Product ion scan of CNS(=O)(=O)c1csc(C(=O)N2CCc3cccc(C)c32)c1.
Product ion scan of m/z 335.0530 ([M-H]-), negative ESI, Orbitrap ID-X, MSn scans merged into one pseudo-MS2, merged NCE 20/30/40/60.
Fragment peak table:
64.9701 (100), 63.9623 (79), 91.9808 (67), 335.0529 (62), 242.0644 (50), 56.9803 (28), 130.0662 (16), 132.0818 (7), 175.9843 (5), 81.9883 (4), 155.0045 (3), 271.0906 (3)
